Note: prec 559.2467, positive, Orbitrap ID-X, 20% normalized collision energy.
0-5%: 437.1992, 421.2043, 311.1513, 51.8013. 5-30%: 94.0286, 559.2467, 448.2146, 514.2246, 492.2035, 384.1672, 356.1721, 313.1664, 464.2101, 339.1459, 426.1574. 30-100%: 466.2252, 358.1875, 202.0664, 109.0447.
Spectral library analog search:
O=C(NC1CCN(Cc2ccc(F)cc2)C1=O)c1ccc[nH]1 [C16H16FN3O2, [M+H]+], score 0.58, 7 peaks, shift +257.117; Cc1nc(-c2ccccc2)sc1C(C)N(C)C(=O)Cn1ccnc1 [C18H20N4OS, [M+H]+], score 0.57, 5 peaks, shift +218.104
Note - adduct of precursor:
[M+H]+
Neutral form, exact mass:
558.2391
Formula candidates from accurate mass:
C30H31FN6O4 (+0.6 ppm), C23H44F5O3PS2 (+0.8 ppm), C22H42Cl2FN6O3P (-4.1 ppm); 231 CHNOPSFCl formulas within 5 ppm
Determine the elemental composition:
C30H31FN6O4
Annotate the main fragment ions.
514.2246 C29H29FN5O3+; 492.2035 C29H26N5O3+; 466.2252 C25H29FN5O3+; 448.2146 C25H27FN5O2+; 384.1672 C19H22N5O4+; 358.1875 C18H24N5O3+; 109.0447 C7H6F+; 94.0286 C5H4NO+
Key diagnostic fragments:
109.0447 = fluorobenzyl
Canonical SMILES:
C(=O)(c1ccc[nH]1)N1Cc2c(C(=O)Nc3cc(C)c(OC)c(C)c3)nn(Cc3ccc(F)cc3)c2C(C)(C(N)=O)C1
